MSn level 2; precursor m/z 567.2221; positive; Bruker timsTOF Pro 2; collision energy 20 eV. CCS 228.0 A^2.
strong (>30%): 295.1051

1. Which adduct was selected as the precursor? [2M+Na]+
2. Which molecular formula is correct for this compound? C15H16N2O3
